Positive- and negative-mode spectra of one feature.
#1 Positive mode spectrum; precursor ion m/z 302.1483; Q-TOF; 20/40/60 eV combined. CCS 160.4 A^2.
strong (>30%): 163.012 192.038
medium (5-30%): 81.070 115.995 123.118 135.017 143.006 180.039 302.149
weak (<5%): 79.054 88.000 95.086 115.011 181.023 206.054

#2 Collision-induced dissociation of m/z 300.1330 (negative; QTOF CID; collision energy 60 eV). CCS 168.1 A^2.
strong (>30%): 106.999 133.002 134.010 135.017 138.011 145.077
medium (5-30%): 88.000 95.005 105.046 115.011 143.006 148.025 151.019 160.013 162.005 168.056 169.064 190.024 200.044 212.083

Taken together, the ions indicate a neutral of 301.1410 from 302.1483 as [M+H]+; 301.1403 from 300.1330 as [M-H]-.
What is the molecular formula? C14H18F3N3O
Write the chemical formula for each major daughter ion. from the [M-H]- precursor, 190.024 C6H3F3N3O-, 138.011 C5HFN3O-, 135.017 C4H2F3N2-, 134.010 C4HF3N2-, 133.002 C4F3N2-
Q: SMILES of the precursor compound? CC(C)C1N(C(=O)c2nc[nH]c2C(F)(F)F)CC12CCC2
